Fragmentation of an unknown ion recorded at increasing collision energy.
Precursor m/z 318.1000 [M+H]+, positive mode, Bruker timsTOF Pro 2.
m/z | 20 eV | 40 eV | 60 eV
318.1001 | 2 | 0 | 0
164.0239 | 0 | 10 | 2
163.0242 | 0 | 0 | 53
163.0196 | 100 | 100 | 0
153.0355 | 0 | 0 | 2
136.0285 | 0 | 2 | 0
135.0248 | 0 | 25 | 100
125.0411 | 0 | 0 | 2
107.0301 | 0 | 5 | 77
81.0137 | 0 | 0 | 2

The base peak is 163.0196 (C9H4FO2+) when the collision energy is low and 135.0248 (C8H4FO+) when it is high.
Which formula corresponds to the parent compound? C14H12FN5O3. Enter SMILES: O=C(c1ccc(F)c2occc12)N1CCOCC1c1nnn[nH]1. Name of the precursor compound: 4-(7-fluoro-1-benzofuran-4-carbonyl)-3-(1H-1,2,3,4-tetrazol-5-yl)morpholine.
